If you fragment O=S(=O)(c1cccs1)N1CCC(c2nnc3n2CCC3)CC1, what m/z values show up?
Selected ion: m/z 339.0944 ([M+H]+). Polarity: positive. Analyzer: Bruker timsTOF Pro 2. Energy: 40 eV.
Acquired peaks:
strong (>30%): 339.094 [C14H19N4O2S2+] 136.087 [C7H10N3+] 110.072 [C5H8N3+]
medium (5-30%): 255.091 [C10H15N4O2S+] 192.137 191.130 [C10H15N4+] 150.103 [C8H12N3+] 123.079 82.065 [C5H8N+]
weak (<5%): 177.114 [C9H13N4+] 164.106 149.096
Collision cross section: 173.8
